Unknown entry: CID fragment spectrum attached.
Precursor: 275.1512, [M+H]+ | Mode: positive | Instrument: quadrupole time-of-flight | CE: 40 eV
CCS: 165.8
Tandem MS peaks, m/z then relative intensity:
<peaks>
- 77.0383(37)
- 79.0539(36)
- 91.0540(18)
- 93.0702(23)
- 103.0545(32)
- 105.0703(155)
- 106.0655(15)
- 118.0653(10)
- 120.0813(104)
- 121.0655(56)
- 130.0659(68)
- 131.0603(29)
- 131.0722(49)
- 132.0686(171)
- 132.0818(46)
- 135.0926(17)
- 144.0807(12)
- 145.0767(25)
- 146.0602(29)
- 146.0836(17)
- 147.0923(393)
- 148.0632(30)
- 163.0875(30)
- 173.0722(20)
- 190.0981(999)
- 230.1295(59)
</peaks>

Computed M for [M+H]+: 275.1512 - 1.0073 = 274.1439
Within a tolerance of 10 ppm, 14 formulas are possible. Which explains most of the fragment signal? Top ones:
C14H18N4O2 +3.5 ppm, 98%
C9H19ClN8 +6.6 ppm, 61%
C9H18F4N4O +8.2 ppm, 43%
C9H16F2N8 -9.8 ppm, 44%
The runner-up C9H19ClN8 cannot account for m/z 230.1295, which C14H18N4O2 explains as C13H16N3O+.
Formula C14H18N4O2 matches the most product ion signal (+3.5 ppm, 8 rings plus double bonds).
Given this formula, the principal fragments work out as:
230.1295 C13H16N3O+, loss of formamide (or NH3 + CO) (CH3NO)
190.0981 C10H12N3O+, loss of C4H7NO
105.0703 C8H9+, loss of C6H10N4O2
103.0545 C8H7+, loss of C6H12N4O2
77.0383 C6H5+, loss of C8H14N4O2; phenyl
Candidate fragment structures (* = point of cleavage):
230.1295 *C(CC)n1c(=O)ncn1-c1cc(C)ccc1C
190.0981 *n1c(=O)ncn1-c1cc(C)ccc1C
105.0703 *c1cc(C)ccc1C
103.0545 *c1cc(C)ccc1C
Solution: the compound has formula C14H18N4O2 and SMILES CCC(C(N)=O)n1c(=O)ncn1-c1cc(C)ccc1C.
